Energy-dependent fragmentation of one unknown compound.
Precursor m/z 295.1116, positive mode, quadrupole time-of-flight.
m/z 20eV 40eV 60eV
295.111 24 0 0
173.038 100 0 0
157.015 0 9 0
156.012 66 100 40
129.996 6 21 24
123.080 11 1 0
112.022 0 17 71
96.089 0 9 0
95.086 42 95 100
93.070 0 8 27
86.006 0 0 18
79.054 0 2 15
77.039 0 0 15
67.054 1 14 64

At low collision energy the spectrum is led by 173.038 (C6H9N2O2S+); at high energy, 95.086 (C7H11+) takes over.
Q: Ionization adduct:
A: [M+H]+
Q: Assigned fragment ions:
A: 173.038 C6H9N2O2S+; 156.012 C6H6NO2S+; 129.996 C4H4NO2S+; 123.080 C8H11O+; 112.022 C5H6NS+; 95.086 C7H11+; 93.070 C7H9+; 86.006 C3H4NS+
Q: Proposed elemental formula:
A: C14H18N2O3S
Q: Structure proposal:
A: CC(NC(=O)CC1=CCCCC1)c1ncc(C(=O)O)s1
